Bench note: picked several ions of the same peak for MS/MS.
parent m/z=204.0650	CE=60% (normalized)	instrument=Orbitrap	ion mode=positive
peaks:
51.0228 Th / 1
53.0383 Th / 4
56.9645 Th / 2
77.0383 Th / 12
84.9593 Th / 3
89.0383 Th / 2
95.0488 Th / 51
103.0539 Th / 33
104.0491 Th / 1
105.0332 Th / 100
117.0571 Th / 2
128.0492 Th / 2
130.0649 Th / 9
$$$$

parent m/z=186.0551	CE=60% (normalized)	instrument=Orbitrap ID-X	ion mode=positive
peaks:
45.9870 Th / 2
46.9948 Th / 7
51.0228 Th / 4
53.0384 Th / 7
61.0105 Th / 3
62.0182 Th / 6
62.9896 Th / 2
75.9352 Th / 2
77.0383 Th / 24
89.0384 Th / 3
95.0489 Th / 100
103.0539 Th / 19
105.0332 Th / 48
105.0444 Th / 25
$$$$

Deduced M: 203.0577 from 204.0650 as [M+H]+, 203.0584 from 186.0551 as [M+H-H2O]+.
Q: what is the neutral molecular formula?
C11H9NO3
Major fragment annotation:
from the [M+H]+ precursor, 130.0649 C9H8N+, 77.0383 C6H5+
Annotation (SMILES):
c1(-c2oc(C)nc2C(=O)O)ccccc1
